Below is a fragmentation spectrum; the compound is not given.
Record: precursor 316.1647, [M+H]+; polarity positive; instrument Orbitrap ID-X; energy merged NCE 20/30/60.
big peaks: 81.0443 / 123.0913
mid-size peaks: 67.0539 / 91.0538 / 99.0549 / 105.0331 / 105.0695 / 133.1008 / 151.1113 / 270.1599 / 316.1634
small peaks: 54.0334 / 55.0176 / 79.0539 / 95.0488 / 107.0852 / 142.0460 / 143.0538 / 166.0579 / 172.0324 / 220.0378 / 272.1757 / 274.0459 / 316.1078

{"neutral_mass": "315.1583", "fragments": "123.0913 C7H11N2+, 105.0331 C7H5O+, 91.0538 C7H7+, 81.0443 C4H5N2+, 67.0539 C5H7+", "diagnostic_ions": "91.0538 = benzyl/tropylium", "formula": "C17H21N3O3", "groups": "carboxylic acid; tertiary amine; benzene ring; pyrazole", "smiles": "CC(C)n1ccc(CN2CCOc3ccccc3C2C(=O)O)n1"}
